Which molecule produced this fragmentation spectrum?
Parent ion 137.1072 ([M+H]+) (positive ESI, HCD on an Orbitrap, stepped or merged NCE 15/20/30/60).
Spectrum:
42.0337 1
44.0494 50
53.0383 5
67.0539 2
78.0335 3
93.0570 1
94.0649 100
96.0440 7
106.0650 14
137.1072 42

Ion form [M+H]+; neutral M computed as 137.1072 - 1.0073 = 136.0999.
One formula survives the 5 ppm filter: C8H12N2, -0.9 ppm off, RDBE 4.
Going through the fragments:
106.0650 C7H8N+, loss of methylamine (CH5N)
94.0649 C6H8N+, loss of C2H5N
44.0494 C2H6N+, loss of C6H7N
Fragment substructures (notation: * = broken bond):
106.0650 *CCc1ccccn1
94.0649 *Cc1ccccn1
From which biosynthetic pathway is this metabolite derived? Alkaloids; Nicotinic acid alkaloids; Pyridine alkaloids
Confirmed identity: betahistine, C8H12N2, CNCCc1ccccn1
